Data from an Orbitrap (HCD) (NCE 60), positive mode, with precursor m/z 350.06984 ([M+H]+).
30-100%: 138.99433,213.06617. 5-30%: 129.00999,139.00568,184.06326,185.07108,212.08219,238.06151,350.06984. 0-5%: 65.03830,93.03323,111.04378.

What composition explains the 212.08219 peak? C12H10N3O+. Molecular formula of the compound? C19H12ClN3O2. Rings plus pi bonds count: 15. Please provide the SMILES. O=C(Nc1cncc(-c2nc3ccccc3o2)c1)c1cccc(Cl)c1.
